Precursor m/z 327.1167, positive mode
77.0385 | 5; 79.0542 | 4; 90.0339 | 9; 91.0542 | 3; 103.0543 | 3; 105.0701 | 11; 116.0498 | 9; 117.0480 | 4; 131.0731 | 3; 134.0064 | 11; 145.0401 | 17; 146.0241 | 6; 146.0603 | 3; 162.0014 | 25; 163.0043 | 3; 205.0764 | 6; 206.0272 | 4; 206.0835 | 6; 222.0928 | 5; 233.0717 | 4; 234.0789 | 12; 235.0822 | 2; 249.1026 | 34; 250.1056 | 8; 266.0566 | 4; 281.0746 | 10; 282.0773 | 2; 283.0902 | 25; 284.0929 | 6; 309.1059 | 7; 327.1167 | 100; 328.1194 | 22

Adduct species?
[M+H]+
What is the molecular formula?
C18H18N2O2S
State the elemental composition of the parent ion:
C18H19N2O2S+
Which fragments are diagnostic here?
77.0385 = phenyl
Connectivity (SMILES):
c1c(C)cc(-n2c(SCCO)nc3ccccc3c2=O)cc1C
Instrument:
Bruker timsTOF Pro 2
Energy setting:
20/40/60 eV combined
CCS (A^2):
178.7
